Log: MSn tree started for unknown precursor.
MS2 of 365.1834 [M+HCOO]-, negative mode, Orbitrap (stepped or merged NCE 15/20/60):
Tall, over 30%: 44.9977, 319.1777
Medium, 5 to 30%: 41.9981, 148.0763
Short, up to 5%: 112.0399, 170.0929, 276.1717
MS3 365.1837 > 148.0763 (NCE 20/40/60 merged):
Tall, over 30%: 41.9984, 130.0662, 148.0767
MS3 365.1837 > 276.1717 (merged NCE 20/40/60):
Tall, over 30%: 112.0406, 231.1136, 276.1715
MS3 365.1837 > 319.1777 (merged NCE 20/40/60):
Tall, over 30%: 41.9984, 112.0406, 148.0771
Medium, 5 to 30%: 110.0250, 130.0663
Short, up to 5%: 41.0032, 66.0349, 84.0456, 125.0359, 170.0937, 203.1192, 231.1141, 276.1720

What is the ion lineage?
C17H25N4O5- -(C8H15N3O4)-> C9H10NO-
C17H25N4O5- -(C2H3NO3)-> C15H22N3O2-
C17H25N4O5- -(CH2O2)-> C16H23N4O3-
{"formula": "C16H24N4O3", "smiles": "CC(NC(=O)CNC(C)(C(N)=O)c1ccccc1)C(=O)N(C)C"}
